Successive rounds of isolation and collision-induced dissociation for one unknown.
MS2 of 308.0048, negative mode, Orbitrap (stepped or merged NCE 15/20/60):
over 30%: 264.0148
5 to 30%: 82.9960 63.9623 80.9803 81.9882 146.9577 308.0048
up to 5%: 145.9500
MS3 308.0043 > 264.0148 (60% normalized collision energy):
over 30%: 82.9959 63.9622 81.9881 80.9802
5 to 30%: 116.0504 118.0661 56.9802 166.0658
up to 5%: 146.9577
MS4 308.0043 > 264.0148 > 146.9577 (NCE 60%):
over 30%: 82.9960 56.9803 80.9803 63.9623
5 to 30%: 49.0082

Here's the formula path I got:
C13H10NO4S2- -(CO2)-> C12H10NO2S2- -(C8H7N)-> C4H3O2S2-
Precursor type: [M-H]-
Molecular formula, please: C13H11NO4S2
Q: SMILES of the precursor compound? c1c(S(=O)(=O)N2CCc3ccccc32)csc1C(=O)O
